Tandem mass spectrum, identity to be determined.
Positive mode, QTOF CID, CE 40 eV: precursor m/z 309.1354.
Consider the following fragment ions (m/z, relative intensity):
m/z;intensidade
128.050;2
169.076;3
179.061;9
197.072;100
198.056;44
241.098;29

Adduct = [M+H]+
Neutral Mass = 308.1273
Precursor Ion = C17H17N4O2+
Fragments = 241.098 C14H13N2O2+; 198.056 C12H8NO2+; 197.072 C12H9N2O+; 179.061 C12H7N2+; 169.076 C11H9N2+
Formula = C17H16N4O2
Rdbe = 12
Groups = amide, benzene ring, pyridine, imidazole
Smiles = O=C(NCCn1ccnc1)c1ccc(-c2ccccc2)[nH]c1=O
